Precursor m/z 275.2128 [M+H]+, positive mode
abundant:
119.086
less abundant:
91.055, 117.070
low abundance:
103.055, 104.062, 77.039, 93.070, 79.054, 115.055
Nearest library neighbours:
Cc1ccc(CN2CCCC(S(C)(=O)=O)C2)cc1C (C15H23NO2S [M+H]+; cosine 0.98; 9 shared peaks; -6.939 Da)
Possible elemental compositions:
C15H31O2P (-2.3 ppm), C17H26N2O (+3.7 ppm), C14H30N2OS (-8.6 ppm); 6 CHNOPSFCl formulas within 10 ppm
Q: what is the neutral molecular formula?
C17H26N2O
Which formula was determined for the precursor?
C17H27N2O+
Structure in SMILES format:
Cc1cccc(CNCC2CCC(C(N)=O)CC2)c1C
Instrument:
Bruker timsTOF Pro 2
Collision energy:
40 eV
Collision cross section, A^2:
176.9
